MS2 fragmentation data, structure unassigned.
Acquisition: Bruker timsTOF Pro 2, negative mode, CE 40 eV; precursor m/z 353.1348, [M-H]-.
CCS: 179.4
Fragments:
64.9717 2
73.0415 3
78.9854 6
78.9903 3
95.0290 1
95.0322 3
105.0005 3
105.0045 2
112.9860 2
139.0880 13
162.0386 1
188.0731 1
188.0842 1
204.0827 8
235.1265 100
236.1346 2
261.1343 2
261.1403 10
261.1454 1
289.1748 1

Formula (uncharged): C17H23FN2O3S
Which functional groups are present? amide, tertiary amine, benzene ring, aryl fluoride
Name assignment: 2-(1,1-dioxo-1lambda6-thiomorpholin-4-yl)-N-[1-(4-fluorophenyl)cyclopentyl]acetamide
Structure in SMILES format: O=C(CN1CCS(=O)(=O)CC1)NC1(c2ccc(F)cc2)CCCC1
